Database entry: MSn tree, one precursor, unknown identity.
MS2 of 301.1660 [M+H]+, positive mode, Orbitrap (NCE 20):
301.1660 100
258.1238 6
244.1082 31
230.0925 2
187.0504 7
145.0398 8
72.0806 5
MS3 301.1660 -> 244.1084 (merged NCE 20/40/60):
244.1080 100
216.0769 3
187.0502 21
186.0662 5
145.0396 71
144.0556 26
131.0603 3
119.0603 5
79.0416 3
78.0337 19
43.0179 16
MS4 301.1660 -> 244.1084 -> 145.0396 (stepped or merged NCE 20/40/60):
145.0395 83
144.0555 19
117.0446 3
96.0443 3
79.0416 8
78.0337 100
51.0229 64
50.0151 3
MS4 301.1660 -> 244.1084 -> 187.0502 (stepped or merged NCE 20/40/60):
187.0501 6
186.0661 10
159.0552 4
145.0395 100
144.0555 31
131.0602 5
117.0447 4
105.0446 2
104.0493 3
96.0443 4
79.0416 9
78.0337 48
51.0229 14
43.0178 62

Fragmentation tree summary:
C16H21N4O2+ -(C3H7N)-> C13H14N3O2+ -(C5H9NO)-> C8H5N2O+
C16H21N4O2+ -(C3H7N)-> C13H14N3O2+ -(C3H7N)-> C10H7N2O2+
Q: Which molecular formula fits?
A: C16H20N4O2
Q: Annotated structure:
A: Cc1onc(-c2cccnc2)c1C(=O)N1CCCN(C)CC1
